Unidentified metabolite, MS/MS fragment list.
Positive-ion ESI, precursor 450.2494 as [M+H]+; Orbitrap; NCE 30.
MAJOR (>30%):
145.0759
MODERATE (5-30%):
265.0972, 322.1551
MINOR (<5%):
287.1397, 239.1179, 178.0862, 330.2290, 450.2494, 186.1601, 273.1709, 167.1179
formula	C25H31N5O3
smiles	Cc1ccc2nc(COc3ccccc3C(=O)NCCCN3CCCC(C(N)=O)C3)cn2c1
